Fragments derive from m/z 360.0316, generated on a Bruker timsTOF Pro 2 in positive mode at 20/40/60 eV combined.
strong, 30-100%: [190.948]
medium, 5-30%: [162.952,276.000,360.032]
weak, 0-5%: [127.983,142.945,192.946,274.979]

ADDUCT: [M+H]+
CANDIDATE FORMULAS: C14H12Cl2FN3O3 (+1.0 ppm), C10H13ClF2N3O5P (-1.7 ppm), C10H4F3N7O5 (+4.8 ppm); 142 CHNOPSFCl formulas within 10 ppm
FORMULA: C14H12Cl2FN3O3
FRAGMENTS: 276.000 C11H9Cl2FNO2+; 190.948 C7H2Cl2FO+; 162.952 C6H2Cl2F+
RDBE: 9
SMILES: Cc1nnc(C2CC(O)CN2C(=O)c2cc(F)c(Cl)cc2Cl)o1
NAME: (3R,5R)-1-(2,4-dichloro-5-fluorobenzoyl)-5-(5-methyl-1,3,4-oxadiazol-2-yl)pyrrolidin-3-ol
